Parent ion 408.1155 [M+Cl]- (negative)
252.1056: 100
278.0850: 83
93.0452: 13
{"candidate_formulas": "C19H23N3O3S (+0.2 ppm), C19H20F5NO (-1.1 ppm), C14H26F3N3OS2 (-2.3 ppm), C14H24ClN7OS (+2.5 ppm); 45 CHNOPSFCl formulas within 5 ppm", "formula": "C19H23N3O3S", "fragments": "278.0850 C14H16NO3S-; 252.1056 C13H18NO2S-; 93.0452 C5H5N2-", "smiles": "O=C(Nc1cccnc1)Nc1cccc(CS(=O)(=O)C2CCCCC2)c1", "instrument": "Orbitrap ID-X", "collision_energy": "NCE 30%"}
